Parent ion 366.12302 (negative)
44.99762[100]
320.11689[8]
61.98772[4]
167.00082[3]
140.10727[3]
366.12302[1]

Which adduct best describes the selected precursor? [M+HCOO]-
Best-fit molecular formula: C16H20ClN3O2
Formula, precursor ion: C17H21ClN3O4-
Identify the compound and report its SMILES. CC(C)(C)NC(=O)C1CCN(c2nc3ccc(Cl)cc3o2)C1
Instrument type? Orbitrap ID-X
Which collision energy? merged NCE 15/20/60
